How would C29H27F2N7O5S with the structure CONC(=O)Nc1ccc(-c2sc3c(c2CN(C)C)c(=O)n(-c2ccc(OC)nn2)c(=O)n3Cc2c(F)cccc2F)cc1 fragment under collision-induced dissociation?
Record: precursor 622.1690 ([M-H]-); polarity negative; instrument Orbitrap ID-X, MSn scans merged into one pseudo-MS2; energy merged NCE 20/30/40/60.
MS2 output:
strong (>30%): 378.0649 422.1149
medium (5-30%): 167.0611 184.0220 199.0330 404.0445 449.1020 549.1512 622.1656
weak (<5%): 275.0927 290.0380 407.1034
